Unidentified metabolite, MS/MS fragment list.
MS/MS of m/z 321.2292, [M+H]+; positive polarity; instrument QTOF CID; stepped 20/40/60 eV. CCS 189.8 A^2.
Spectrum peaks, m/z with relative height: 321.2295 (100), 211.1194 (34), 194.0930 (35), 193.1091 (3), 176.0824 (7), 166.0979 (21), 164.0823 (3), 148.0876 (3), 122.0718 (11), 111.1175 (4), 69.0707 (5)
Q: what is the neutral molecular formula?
C17H28N4O2
Elucidated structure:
CC1(C)CCCCC1NC(=O)Cc1nnc(C2CCOCC2)[nH]1
